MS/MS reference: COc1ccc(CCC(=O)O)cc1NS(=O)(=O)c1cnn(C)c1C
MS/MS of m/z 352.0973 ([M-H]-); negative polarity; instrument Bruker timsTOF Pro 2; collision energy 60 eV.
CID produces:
79.9812 5 H2NO2S-
93.0456 7 C5H5N2-
94.0534 26 C5H6N2-
95.0617 100 C5H7N2-
106.0303 3
118.0305 11 C7H4NO-
118.0664 3 C8H8N-
132.0451 5 C8H6NO-
133.0536 17 C8H7NO-
134.0613 7 C8H8NO-
145.0529 3
146.0606 3 C9H8NO-
158.0162 11
159.0240 48
187.0883 3
197.0595 5
198.0673 15
199.0763 3
212.0829 4
214.0988 7
Ion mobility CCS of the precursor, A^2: 174.0
